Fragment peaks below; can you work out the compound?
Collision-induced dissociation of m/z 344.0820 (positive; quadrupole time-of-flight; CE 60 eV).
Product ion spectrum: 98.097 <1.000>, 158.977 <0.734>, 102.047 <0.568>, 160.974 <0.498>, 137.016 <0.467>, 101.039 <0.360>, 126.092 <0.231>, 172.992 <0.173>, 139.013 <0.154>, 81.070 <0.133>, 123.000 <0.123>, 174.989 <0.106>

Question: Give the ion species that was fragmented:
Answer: [M+H]+
Question: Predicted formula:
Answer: C16H19Cl2NO3
Question: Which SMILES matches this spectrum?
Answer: CC1CCC(C(=O)O)CN1C(=O)CCc1ccc(Cl)c(Cl)c1
